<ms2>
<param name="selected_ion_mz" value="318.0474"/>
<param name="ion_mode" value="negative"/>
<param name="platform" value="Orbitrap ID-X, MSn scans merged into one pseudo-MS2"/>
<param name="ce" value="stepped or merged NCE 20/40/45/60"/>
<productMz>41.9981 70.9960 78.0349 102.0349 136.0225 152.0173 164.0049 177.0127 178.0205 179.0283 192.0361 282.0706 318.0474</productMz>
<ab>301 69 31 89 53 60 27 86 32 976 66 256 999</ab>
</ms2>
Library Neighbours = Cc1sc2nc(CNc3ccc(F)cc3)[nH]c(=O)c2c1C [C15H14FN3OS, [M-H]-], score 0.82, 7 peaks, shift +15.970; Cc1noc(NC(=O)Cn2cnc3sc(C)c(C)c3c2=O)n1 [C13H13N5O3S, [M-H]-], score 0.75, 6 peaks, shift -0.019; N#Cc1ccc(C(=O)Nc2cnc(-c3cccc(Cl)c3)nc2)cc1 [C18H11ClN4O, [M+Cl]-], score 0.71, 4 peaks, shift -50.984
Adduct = [M-H]-
Formula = C15H14ClN3OS
Precursor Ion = C15H13ClN3OS-
Fragments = 282.0706 C15H12N3OS-, 179.0283 C8H7N2OS-, 177.0127 C8H5N2OS-, 102.0349 C7H4N-, 41.9981 CNO-
Neutral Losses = ClH (hydrogen chloride) to 282.0706
Smiles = c12c(C)c(C)sc1nc(CNc1ccccc1Cl)[nH]c2=O
